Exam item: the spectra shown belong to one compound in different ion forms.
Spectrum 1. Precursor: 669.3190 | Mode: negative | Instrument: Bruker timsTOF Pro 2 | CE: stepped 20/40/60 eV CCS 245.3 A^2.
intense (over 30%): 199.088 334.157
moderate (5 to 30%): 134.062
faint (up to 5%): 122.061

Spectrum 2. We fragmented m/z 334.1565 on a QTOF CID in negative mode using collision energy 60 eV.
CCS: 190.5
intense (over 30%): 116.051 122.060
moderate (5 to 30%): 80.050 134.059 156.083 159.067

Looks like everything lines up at 335.1631 from 669.3190 as [2M-H]-; 335.1638 from 334.1565 as [M-H]- neutral.
- Which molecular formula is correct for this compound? C20H21N3O2
- Fragment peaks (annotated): from the [M-H]- precursor, 159.067 C10H9NO-, 134.059 C8H8NO-, 122.060 C7H8NO-, 116.051 C8H6N-, 80.050 C5H6N-
- Structural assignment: C=CCn1cc(C(=O)NCc2c(C)cc(C)[nH]c2=O)c2ccccc21
